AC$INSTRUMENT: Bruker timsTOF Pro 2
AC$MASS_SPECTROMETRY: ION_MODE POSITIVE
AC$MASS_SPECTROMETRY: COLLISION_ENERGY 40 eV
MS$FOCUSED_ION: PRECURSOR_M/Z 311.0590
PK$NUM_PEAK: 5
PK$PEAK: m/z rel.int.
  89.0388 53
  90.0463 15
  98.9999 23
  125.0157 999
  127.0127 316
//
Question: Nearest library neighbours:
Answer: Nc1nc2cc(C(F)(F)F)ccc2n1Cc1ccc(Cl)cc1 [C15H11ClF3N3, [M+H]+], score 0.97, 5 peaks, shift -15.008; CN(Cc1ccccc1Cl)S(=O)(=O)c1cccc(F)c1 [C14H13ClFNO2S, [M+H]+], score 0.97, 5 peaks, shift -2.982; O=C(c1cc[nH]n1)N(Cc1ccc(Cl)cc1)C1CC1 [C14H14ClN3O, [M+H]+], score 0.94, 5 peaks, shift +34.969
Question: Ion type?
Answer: [M+H]+
Question: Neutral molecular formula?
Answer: C17H11ClN2O2
Question: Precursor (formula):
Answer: C17H12ClN2O2+
Question: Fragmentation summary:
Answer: 125.0157 C7H6Cl+, 89.0388 C7H5+
Question: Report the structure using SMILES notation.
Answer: c1cc(Cl)ccc1Cn1cnc2c(oc3ccccc32)c1=O
